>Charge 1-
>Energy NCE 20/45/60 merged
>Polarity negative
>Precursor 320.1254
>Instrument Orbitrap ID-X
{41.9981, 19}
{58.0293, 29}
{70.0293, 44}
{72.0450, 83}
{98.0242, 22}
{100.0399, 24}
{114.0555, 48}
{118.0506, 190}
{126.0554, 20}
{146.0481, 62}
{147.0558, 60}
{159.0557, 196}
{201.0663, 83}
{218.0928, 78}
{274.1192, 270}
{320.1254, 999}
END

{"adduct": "[M-H]-", "formula": "C15H19N3O5", "fragments": "274.1192 C14H16N3O3-; 218.0928 C11H12N3O2-; 201.0663 C11H9N2O2-; 159.0557 C9H7N2O-; 147.0558 C8H7N2O-; 146.0481 C8H6N2O-; 118.0506 C4H8NO3-; 72.0450 C3H6NO-", "neutral_losses": "CH2O2 (formic acid (or H2O + CO)) to 274.1192", "smiles": "CC(O)(CNC(=O)CCCc1ccc2[nH]c(=O)[nH]c2c1)C(=O)O"}
